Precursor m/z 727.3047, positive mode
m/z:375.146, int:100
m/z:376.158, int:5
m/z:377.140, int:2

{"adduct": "[2M+Na]+", "neutral_mass": "352.1569", "formula": "C16H24N4O3S", "precursor_ion": "C32H48N8NaO6S2+", "instrument": "Bruker timsTOF Pro 2", "collision_energy": "40 eV", "ccs": "270.7"}
